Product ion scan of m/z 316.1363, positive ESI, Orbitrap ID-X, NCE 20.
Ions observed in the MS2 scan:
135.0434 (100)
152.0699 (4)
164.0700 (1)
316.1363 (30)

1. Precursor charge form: [M+H]+
2. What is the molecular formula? C18H21NO2S
3. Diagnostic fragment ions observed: 135.0434 = methylenedioxybenzyl or methoxybenzoyl
4. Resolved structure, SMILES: COc1ccccc1C(=O)NCC1(c2ccsc2)CCCC1
